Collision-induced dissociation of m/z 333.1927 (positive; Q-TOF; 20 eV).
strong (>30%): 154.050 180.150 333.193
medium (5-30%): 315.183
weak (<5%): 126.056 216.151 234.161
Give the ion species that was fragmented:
[M+H]+
Empirical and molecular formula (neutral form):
C17H24N4O3
Structure, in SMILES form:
O=C(CCN1C(=O)CCC1=O)Nc1cc(CC2CCCCC2)n[nH]1
